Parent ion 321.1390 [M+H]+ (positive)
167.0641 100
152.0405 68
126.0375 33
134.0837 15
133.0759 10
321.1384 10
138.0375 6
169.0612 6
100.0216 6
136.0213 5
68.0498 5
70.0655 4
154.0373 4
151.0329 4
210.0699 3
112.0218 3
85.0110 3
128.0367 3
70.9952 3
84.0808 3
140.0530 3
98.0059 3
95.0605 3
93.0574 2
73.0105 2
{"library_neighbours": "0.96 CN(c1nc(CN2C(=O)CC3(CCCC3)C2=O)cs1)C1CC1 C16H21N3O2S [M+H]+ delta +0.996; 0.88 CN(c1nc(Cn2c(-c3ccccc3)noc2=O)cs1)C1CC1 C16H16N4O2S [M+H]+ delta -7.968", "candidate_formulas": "C10H23F2N2O5P (+1.4 ppm), C15H20N4O2S (+3.2 ppm), C14H25Cl2F3 (+9.9 ppm); 48 CHNOPSFCl formulas within 10 ppm", "formula": "C15H20N4O2S", "precursor_ion": "C15H21N4O2S+", "fragments": "167.0641 C8H11N2S+, 152.0405 C7H8N2S+, 138.0375 C7H8NS+, 136.0213 C7H6NS+, 100.0216 C4H6NS+", "smiles": "CN(c1nc(CN2C(=O)NC(C)(C3CC3)C2=O)cs1)C1CC1", "instrument": "Bruker timsTOF Pro 2", "collision_energy": "40 eV", "ccs": "173.2"}
